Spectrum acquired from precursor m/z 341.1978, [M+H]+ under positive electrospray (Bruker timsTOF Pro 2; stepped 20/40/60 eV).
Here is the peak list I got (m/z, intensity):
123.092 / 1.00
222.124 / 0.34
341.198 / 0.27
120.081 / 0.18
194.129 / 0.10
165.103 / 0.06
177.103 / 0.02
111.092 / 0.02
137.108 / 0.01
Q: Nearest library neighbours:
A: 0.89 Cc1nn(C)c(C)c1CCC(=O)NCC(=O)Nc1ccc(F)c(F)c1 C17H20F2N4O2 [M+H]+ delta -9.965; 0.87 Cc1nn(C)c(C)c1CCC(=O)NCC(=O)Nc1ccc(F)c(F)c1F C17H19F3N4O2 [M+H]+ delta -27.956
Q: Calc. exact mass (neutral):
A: 340.1899
Q: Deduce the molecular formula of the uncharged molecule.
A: C19H24N4O2
Q: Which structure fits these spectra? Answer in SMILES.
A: Cc1nn(C)c(C)c1CCC(=O)NCC(=O)N1CCc2ccccc21
Q: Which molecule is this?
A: N-[2-(2,3-dihydro-1H-indol-1-yl)-2-oxoethyl]-3-(1,3,5-trimethyl-1H-pyrazol-4-yl)propanamide
